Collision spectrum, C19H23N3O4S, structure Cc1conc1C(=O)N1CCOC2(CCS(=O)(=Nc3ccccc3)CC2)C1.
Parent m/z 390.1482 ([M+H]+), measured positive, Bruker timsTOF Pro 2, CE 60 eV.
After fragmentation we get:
92.0500 100 C6H6N+
65.0393 13 C5H5+
79.0546 11 C6H7+
113.0423 10
108.0450 9 C6H6NO+
77.0391 8 C6H5+
110.0247 6 C5H4NO2+
78.0465 6 C6H6+
85.0111 4
109.0401 3 C5H5N2O+
153.0662 3 C7H9N2O2+
CCS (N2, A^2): 192.5
